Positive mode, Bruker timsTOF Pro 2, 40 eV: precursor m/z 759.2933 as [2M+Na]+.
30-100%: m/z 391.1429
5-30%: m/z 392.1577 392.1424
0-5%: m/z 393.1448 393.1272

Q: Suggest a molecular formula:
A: C16H24N4O4S
Q: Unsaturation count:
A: 7
